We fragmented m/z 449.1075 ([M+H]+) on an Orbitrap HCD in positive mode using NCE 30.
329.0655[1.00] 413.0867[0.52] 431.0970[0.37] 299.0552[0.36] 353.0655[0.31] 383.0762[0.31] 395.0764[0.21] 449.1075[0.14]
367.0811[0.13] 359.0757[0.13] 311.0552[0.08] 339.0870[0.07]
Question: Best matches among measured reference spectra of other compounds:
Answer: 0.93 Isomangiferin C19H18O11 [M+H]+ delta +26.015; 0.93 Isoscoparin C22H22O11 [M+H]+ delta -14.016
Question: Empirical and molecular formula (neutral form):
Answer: C21H20O11
Question: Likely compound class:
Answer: Flavonoid glycosides
Question: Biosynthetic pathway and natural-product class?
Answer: Shikimates and Phenylpropanoids / Flavonoids / Flavones
Question: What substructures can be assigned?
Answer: phenol, alcohol, benzene ring
Question: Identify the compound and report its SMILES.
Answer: c1c(O)c(C2OC(CO)C(O)C(O)C2O)c2oc(-c3ccc(O)c(O)c3)cc(=O)c2c1O
Question: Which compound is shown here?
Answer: Orientin
